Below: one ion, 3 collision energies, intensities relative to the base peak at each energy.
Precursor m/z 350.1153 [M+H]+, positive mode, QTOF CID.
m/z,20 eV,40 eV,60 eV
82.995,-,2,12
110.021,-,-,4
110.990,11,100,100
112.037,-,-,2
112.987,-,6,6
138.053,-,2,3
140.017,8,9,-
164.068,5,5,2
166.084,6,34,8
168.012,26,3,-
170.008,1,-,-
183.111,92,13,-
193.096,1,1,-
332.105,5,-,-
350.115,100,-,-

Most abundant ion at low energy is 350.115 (C14H19F3N3O2S+); at high energy it is 110.990 (C5H3OS+).
- Which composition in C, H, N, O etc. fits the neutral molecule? C14H18F3N3O2S
- Enter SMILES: O=C(CNC(=O)c1ccsc1)NCC1CCN(CC(F)(F)F)C1
